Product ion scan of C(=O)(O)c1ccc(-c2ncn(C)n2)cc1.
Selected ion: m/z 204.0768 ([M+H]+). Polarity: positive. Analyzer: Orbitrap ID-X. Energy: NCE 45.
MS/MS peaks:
{"mz_values": [42.034,57.045,77.039,91.054,92.049,95.049,104.049,117.057,119.060,133.076,158.071,160.087,176.082,186.066,204.077],
 "intensity_values": [97,369,92,99,201,113,1000,122,199,97,275,566,69,78,152]}
